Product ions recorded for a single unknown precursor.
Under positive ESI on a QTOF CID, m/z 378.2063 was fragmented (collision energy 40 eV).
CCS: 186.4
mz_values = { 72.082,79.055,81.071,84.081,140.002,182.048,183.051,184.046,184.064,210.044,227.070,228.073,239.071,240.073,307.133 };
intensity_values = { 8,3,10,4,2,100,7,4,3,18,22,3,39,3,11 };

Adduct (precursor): [M+H]+. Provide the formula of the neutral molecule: C19H28ClN5O. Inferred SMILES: CC1(N2CCCC2)CCN(C(=O)c2nc(N3CCCC3)ncc2Cl)CC1.
